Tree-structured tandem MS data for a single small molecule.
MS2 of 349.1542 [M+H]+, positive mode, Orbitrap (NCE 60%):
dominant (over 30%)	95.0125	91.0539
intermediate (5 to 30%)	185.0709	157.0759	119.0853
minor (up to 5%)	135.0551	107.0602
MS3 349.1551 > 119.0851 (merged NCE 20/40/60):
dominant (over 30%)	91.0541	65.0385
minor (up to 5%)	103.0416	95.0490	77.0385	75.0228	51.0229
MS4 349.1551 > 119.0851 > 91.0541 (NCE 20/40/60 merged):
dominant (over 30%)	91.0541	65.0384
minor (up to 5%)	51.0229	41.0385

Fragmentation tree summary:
C21H21N2O3+ -(C12H10N2O3)-> C9H11+ -(C2H4)-> C7H7+
Provide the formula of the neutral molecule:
C21H20N2O3
Report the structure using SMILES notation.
c1cccc(C(CC)C(=O)Nc2ccccc2NC(=O)c2ccco2)c1
Name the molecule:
N-{2-[(2-phenylbutanoyl)amino]phenyl}-2-furamide
